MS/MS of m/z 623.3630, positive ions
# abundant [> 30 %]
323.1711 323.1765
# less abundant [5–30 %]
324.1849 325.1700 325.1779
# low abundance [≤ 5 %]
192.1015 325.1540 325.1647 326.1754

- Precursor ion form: [2M+Na]+
- What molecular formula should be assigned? C15H28N2O2S
- What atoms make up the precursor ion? C30H56N4NaO4S2+
- MS2 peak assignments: 323.1765 C15H28N2NaO2S+, 192.1015 C11H14NO2+
- Note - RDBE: 3
- Deduced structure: CC(CCC1CCCO1)NC(=O)N1CCSC(C)(C)C1
- Name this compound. 2,2-dimethyl-N-[4-(oxolan-2-yl)butan-2-yl]thiomorpholine-4-carboxamide
- Instrument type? Bruker timsTOF Pro 2
- Which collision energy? 40 eV
- Collision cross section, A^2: 247.1
